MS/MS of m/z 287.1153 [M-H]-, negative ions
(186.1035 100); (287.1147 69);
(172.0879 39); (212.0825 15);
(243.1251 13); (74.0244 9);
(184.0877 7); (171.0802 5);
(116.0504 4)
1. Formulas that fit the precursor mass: C14H16N4O3 (+1.2 ppm), C8H18F2N4O5 (-6.8 ppm), C14H19ClF2N2 (+7.3 ppm), C12H15F3N4O (+9.7 ppm); 29 CHNOPSFCl formulas within 10 ppm
2. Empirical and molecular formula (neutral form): C14H16N4O3
3. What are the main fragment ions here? 212.0825 C12H10N3O-, 186.1035 C11H12N3-, 172.0879 C10H10N3-
4. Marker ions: 74.0244 = glycinate
5. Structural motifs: carboxylic acid; amide; benzene ring
6. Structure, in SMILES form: Cc1nc(-c2ccccc2C)n(CC(=O)NCC(=O)O)n1
7. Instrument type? Bruker timsTOF Pro 2
8. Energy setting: 20 eV
9. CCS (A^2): 181.9
